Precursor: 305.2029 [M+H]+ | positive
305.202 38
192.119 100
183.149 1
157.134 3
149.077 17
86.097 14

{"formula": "C18H25FN2O", "fragments": "192.119 C12H15FN+; 149.077 C10H10F+; 86.097 C5H12N+", "groups": "amide; secondary amine; benzene ring; piperidine; aryl fluoride", "smiles": "CC(NC1CC(c2ccc(F)cc2)C1)C(=O)N1CCCCC1", "instrument": "Bruker timsTOF Pro 2", "collision_energy": "20 eV", "ccs": "179.8"}
